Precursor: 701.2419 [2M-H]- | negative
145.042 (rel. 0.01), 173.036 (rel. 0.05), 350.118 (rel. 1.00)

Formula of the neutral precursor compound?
C16H21N3O4S
2D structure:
CS(=O)(=O)CC1CCN(C(=O)Cn2c(=O)[nH]c3ccccc32)CC1
Which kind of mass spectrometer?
Bruker timsTOF Pro 2
Collision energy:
40 eV
CCS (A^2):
247.1
